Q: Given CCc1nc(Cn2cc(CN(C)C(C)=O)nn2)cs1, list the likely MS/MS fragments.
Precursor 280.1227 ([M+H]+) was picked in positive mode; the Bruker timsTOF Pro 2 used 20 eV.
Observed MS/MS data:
<pre>
126.0381 | 100 C6H8NS+
152.0535 | 5
169.0802 | 3
179.0646 | 20
197.0754 | 9
207.0698 | 2 C9H11N4S+
210.1067 | 24
238.1130 | 18 C10H16N5S+
280.1235 | 10 C12H18N5OS+
</pre>
